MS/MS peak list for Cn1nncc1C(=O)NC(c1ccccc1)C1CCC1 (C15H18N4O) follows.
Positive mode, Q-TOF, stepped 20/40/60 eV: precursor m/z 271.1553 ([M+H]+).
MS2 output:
  84.0564=273
  91.0548=292
  127.0618=616
  271.1557=999
CCS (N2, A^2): 169.0
